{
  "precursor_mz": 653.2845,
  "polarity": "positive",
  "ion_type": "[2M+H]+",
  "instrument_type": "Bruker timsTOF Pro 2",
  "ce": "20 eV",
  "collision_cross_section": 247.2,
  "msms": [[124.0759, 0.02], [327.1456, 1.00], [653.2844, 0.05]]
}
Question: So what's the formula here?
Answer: C17H18N4O3
Question: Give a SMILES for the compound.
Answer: Cc1nnc(-c2cccc(C(=O)NC3CC(=O)N(C4CC4)C3)c2)o1
